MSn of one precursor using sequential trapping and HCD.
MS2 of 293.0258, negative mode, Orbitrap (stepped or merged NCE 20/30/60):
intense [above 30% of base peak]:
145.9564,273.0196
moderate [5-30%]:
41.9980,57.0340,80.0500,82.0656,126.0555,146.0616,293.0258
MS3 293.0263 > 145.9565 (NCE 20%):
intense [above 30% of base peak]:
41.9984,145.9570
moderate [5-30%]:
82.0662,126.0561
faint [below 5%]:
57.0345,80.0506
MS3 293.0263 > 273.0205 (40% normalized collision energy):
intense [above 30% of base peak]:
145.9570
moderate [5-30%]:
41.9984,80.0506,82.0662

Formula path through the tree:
C11H12Cl2FN2O2- -(C6H10FNO2)-> C5H2Cl2N-
C11H12Cl2FN2O2- -(FH)-> C11H11Cl2N2O2-
- Selected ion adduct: [M-H]-
- What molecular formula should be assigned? C11H13Cl2FN2O2
- SMILES: CC(C)(O)C(F)CNC(=O)c1cnc(Cl)cc1Cl
- Common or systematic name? (R)-4,6-DICHLORO-N-(2-FLUORO-3-HYDROXY-3-METHYLBUTYL)NICOTINAMIDE
